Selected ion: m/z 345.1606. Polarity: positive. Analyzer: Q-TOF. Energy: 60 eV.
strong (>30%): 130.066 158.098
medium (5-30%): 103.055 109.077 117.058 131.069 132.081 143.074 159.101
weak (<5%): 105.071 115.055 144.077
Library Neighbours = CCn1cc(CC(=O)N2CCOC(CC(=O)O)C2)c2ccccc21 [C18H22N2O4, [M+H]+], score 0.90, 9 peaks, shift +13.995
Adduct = [M+H-NH3]+
Neutral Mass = 361.1790
Formula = C22H23N3O2
Diagnostic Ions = 130.066 = indolylmethyl (quinolinium)
Groups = amide; benzene ring; indole
Name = (3S)-2-[2-(1-ethyl-1H-indol-3-yl)acetyl]-1,2,3,4-tetrahydroisoquinoline-3-carboxamide
Smiles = C(=O)(Cc1cn(CC)c2ccccc12)N1Cc2ccccc2CC1C(N)=O
